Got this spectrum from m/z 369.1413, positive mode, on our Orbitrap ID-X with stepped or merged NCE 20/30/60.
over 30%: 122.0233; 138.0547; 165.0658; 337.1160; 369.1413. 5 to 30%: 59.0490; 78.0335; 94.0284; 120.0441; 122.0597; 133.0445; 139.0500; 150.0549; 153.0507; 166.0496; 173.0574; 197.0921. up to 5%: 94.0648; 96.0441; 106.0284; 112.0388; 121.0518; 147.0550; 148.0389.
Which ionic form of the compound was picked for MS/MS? [M+H]+
Exact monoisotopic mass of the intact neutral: 368.1348
Precursor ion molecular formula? C18H20F3N2O3+
Determine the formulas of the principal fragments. 337.1160 C17H16F3N2O2+; 165.0658 C8H9N2O2+; 122.0233 C6H4NO2+
Looking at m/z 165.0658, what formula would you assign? C8H9N2O2+
Which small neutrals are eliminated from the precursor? CH4O (methanol) to 337.1160
What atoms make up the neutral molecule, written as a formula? C18H19F3N2O3
What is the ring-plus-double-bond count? 9
Functional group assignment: amide; methoxy; benzene ring; pyridine; trifluoromethyl
Give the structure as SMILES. COCCn1cc(C(=O)NC(C)c2cccc(C(F)(F)F)c2)ccc1=O
